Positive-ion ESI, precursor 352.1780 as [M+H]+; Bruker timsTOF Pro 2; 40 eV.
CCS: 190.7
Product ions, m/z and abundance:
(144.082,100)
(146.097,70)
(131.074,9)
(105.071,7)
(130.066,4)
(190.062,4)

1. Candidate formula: C19H21N5O2
2. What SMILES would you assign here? Cc1oc(-c2cnn(C)c2)nc1C(=O)NC1CN(C)Cc2ccccc21
